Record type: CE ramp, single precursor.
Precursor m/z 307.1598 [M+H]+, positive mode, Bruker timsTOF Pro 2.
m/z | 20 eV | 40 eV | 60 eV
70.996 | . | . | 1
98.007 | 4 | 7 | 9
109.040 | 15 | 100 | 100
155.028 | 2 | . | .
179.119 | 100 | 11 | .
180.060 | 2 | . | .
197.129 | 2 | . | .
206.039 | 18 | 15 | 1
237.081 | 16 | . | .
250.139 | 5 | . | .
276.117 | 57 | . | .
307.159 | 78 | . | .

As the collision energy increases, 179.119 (C10H15N2O+) gives way to 109.040 (C5H5N2O+) as the dominant ion.
Fragments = 276.117 C14H18N3OS+; 237.081 C10H13N4OS+; 206.039 C9H8N3OS+; 179.119 C10H15N2O+; 109.040 C5H5N2O+
Formula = C15H22N4OS
Smiles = c1scnc1CN(C)C(=O)c1cc(C)n(C(CC)CC)n1
